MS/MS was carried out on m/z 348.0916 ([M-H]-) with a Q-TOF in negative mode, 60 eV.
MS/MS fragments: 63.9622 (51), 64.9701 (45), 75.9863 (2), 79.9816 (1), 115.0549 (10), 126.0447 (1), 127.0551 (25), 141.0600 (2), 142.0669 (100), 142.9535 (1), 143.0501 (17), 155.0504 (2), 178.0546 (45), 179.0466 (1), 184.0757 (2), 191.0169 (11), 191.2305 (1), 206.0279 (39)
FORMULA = C17H19NO5S
SMILES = O=C(O)c1cc(S(=O)(=O)NCCOC2CCC2)cc2ccccc12
